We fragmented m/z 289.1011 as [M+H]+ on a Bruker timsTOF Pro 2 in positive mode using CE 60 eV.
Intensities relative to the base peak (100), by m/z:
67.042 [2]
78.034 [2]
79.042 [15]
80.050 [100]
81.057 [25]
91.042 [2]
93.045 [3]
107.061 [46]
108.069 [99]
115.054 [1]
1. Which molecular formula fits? C15H16N2O2S
2. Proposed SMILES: Cc1ccncc1NS(=O)(=O)c1ccc2c(c1)CCC2
